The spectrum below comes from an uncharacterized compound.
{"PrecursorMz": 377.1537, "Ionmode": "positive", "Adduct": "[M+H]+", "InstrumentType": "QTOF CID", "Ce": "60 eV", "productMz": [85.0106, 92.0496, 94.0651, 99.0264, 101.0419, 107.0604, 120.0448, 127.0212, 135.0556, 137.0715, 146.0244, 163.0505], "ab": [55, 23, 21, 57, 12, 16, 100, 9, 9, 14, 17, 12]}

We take [M+H]+, so the intact neutral weighs 377.1537 - 1.0073 = 376.1464 Da.
Mass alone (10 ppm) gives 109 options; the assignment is C19H24N2O4S, error +2.0 ppm, RDBE 9.
Subformula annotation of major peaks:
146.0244 C8H4NO2+, loss of C11H21NO2S
137.0715 C7H9N2O+, loss of C12H16O3S
120.0448 C7H6NO+, loss of C12H19NO3S
107.0604 C6H7N2+, loss of C13H18O4S
101.0419 C5H9S+, loss of C14H16N2O4
99.0264 C5H7S+, loss of C14H18N2O4
94.0651 C6H8N+, loss of C13H17NO4S
92.0496 C6H6N+, loss of C13H19NO4S
85.0106 C4H5S+, loss of C15H20N2O4
Pieces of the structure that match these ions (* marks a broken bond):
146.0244 *C(=O)Nc1ccc(C(*)=O)cc1
137.0715 *NC(=O)c1ccc(N*)cc1
101.0419 *CC1(*)CCSC1
99.0264 *CC1(*)CCSC1
Structure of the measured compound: 3-({[4-(cyclopentylcarbamoyl)phenyl]carbamoyl}methyl)thiolane-3-carboxylic acid, C19H24N2O4S, O=C(CC1(C(=O)O)CCSC1)Nc1ccc(C(=O)NC2CCCC2)cc1.
